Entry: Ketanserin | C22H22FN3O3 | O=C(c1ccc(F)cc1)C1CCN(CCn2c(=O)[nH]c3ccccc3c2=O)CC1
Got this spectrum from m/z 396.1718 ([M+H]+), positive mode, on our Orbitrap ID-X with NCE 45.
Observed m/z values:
mz,intensity,formula
146.0236,26,C8H4NO2+
189.0661,100,C10H9N2O2+
208.1136,3,C12H15FNO+
